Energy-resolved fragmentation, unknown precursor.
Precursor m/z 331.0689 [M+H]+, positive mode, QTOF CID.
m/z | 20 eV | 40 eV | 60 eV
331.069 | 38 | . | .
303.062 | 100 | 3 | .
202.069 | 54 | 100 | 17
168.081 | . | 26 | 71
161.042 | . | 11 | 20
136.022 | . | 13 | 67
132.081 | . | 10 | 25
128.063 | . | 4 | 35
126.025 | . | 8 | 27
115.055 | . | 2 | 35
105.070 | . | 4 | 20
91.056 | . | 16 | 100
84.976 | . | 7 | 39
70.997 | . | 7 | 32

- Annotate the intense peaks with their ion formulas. 202.069 C12H12NS+, 126.025 C5H6N2S+, 105.070 C8H9+, 91.056 C7H7+
- Which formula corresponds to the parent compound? C15H14N4OS2
- Suggested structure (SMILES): O=C(NCc1csc(CCc2ccccc2)n1)c1csnn1
- Can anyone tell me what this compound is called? N-{[2-(2-phenylethyl)-1,3-thiazol-4-yl]methyl}-1,2,3-thiadiazole-4-carboxamide
